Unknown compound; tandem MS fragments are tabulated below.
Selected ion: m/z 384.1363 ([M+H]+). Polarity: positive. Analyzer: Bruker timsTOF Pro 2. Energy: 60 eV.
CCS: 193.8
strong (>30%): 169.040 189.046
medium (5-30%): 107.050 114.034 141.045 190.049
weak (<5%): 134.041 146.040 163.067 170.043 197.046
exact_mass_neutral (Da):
383.1281
Annotated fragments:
189.046 C10H6FN2O+; 169.040 C10H5N2O+; 141.045 C9H5N2+; 114.034 C8H4N+; 107.050 C7H7O+
Label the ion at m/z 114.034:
C8H4N+
From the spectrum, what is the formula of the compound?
C20H18FN3O4
From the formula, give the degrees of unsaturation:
13
Which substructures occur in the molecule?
amide, phenol, alcohol, benzene ring, pyridine, aryl fluoride
Suggested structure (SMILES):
O=C(Nc1cnc2c(F)cccc2c1)C(=O)NC(CO)Cc1ccc(O)cc1
